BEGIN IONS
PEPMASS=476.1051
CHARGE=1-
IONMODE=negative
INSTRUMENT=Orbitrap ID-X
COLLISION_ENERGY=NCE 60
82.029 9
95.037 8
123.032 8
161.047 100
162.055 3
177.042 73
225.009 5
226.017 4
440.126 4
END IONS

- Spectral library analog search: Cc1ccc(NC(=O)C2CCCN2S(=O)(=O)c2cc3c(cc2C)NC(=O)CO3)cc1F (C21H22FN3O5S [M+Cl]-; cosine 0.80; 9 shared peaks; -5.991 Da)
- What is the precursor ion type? [M+Cl]-
- Identify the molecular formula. C22H23N3O5S
- Characteristic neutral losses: ClH (hydrogen chloride) to 440.126
- SMILES: Cc1cc2c(cc1S(=O)(=O)N1CCCC1C(=O)N1CCc3ccccc31)OCC(=O)N2
- Substance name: 7-{[2-(2,3-DIHYDRO-1H-INDOLE-1-CARBONYL)PYRROLIDIN-1-YL]SULFONYL}-6-METHYL-3,4-DIHYDRO-2H-1,4-BENZOXAZIN-3-ONE
